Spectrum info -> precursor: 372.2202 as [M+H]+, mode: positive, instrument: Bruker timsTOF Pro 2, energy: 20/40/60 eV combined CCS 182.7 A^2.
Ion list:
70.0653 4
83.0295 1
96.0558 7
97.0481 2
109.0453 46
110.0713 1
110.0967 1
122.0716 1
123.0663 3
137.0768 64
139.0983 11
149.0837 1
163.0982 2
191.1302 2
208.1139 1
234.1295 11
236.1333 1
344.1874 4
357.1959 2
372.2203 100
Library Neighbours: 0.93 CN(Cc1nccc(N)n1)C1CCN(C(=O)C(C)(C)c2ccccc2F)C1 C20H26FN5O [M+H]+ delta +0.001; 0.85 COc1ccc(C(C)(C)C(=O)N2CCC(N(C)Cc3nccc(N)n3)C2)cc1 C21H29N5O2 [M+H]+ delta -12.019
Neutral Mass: 371.2121
Formula: C20H26FN5O
Fragments: 234.1295 C14H17FNO+, 137.0768 C9H10F+, 109.0453 C7H6F+
Smiles: CN(Cc1nccc(N)n1)C1CCN(C(=O)C(C)(C)c2cccc(F)c2)C1
Name: 1-(3-{[(4-aminopyrimidin-2-yl)methyl](methyl)amino}pyrrolidin-1-yl)-2-(3-fluorophenyl)-2-methylpropan-1-one
